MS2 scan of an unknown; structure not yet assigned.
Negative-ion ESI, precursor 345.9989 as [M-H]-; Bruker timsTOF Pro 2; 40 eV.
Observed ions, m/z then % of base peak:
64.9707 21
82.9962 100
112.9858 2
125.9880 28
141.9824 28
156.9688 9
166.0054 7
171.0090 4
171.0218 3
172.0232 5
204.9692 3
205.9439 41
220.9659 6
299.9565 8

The [M-H]- assignment implies a neutral mass of 345.9989 + 1.0073 = 347.0062 Da.
Mass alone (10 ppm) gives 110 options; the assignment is C13H14ClNO4S2, error +2.6 ppm, RDBE 7.
Breaking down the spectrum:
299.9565 C11H7ClNO3S2-, loss of C2H6O
82.9962 C4H3S-, loss of C9H10ClNO4S
64.9707 HO2S-, loss of C13H12ClNO2S
Q: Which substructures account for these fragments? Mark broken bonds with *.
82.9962 *c1cccs1
Candidate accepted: COc1cc(S(=O)(=O)NCc2cccs2)c(OC)cc1Cl, C13H14ClNO4S2.
